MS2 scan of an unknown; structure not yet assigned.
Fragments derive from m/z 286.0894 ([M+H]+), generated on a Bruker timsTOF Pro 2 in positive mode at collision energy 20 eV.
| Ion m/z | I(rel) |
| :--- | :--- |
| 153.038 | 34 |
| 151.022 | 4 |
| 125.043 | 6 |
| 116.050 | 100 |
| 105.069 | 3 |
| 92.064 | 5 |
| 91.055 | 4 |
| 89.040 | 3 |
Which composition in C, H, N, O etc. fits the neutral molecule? C16H15NO2S. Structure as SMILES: Cc1ccc(C)c(S(=O)(=O)Cc2ccc(C#N)cc2)c1.
